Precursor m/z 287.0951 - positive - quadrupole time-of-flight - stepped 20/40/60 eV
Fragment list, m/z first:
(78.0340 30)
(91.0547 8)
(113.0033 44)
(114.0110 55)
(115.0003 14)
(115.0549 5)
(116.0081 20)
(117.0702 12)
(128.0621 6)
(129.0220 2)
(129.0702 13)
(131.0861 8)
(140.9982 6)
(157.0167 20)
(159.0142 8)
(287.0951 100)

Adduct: [M+H]+
Neutral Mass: 286.0873
Precursor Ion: C16H16ClN2O+
Fragments: 157.0167 C6H6ClN2O+, 114.0110 C5H5ClN+, 78.0340 C5H4N+
Diagnostic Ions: 91.0547 = benzyl/tropylium
Formula: C16H15ClN2O
Rdbe: 10
Groups: amide; benzene ring; pyridine; aryl chloride
Smiles: O=C(NCC1CCc2ccccc21)c1ccncc1Cl
